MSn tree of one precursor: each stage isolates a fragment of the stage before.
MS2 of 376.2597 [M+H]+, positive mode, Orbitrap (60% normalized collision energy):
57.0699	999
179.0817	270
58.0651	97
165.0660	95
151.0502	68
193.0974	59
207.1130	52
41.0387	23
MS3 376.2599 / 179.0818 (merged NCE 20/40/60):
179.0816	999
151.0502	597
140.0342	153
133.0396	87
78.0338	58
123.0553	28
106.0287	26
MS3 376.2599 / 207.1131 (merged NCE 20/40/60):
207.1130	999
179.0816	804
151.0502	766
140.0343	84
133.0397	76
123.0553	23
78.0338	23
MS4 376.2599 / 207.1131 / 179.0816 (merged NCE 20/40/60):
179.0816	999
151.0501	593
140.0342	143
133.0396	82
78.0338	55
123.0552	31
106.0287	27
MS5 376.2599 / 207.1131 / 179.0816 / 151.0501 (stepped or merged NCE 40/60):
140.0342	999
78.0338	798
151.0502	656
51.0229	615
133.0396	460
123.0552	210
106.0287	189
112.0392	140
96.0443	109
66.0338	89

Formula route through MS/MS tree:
C21H34N3O3+, minus C12H23NO gives C9H11N2O2+
C21H34N3O3+, minus C10H19NO gives C11H15N2O2+, minus C2H4 gives C9H11N2O2+, minus C2H4 gives C7H7N2O2+
formula	C21H33N3O3
smiles	CCOC(=O)c1ccc(N2CCCN(C(=O)C(C)C(CC)CC)CC2)nc1
name	ethyl 6-[4-(3-ethyl-2-methylpentanoyl)-1,4-diazepan-1-yl]pyridine-3-carboxylate
